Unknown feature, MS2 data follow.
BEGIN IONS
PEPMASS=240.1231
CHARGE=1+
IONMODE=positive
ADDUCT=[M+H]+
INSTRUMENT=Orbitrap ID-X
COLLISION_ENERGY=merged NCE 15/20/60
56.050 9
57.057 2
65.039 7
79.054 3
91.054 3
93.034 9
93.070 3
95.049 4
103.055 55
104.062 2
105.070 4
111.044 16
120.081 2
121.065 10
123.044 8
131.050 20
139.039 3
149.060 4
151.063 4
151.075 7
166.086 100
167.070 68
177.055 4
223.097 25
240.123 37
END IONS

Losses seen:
H3N (ammonia) to 223.097, C3H6O2 (C3H6O2 (methyl acetate or propionic acid)) to 166.086
Which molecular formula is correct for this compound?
C12H17NO4
Detected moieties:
ester, phenol, primary amine, benzene ring
Name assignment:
Methyldopate
Annotation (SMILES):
CCOC(=O)C(C)(N)Cc1ccc(O)c(O)c1
